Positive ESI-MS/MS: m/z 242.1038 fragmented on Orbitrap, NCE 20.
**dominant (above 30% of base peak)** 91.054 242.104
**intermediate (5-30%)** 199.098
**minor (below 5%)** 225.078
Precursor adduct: [M+H]+. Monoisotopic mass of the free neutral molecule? 241.0964. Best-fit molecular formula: C12H11N5O. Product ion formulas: 199.098 C11H11N4+; 91.054 C7H7+. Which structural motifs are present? benzene ring; imidazole; pyrimidine. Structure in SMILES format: Nc1nc(OCc2ccccc2)c2[nH]cnc2n1. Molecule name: o6-benzylguanine.
